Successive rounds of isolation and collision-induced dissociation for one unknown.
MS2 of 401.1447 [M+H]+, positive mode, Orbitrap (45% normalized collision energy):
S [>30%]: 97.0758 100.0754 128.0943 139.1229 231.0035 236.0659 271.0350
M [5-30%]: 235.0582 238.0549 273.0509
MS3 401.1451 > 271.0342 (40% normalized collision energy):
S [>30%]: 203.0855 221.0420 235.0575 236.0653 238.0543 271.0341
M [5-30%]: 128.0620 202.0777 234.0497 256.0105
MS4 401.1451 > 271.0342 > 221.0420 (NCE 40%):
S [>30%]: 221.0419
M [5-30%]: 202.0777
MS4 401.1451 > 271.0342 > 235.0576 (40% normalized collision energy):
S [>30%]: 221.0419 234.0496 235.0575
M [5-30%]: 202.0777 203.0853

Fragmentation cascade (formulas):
C22H26ClN2OS+ -(C6H14N2O)-> C16H12ClS+ -(CH3Cl)-> C15H9S+
C22H26ClN2OS+ -(C6H14N2O)-> C16H12ClS+ -(ClH)-> C16H11S+
FORMULA	C22H25ClN2OS
CLASS	Benzothiopyrans / 1-benzothiopyrans
NAME	Zuclopenthixol
SMILES	OCCN1CCN(CCC=C2c3ccccc3Sc3ccc(Cl)cc32)CC1
